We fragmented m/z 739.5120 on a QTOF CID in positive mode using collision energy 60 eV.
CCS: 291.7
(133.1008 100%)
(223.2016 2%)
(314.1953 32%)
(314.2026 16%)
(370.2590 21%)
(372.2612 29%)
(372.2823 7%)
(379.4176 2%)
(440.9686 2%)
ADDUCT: [2M+H]+
NEUTRAL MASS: 369.2529
FORMULA: C21H31N5O
PRECURSOR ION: C42H63N10O2+
SMILES: CC(C)c1ccc(CN2CCN(C(=O)c3ncn(C(C)(C)C)n3)CC2)cc1
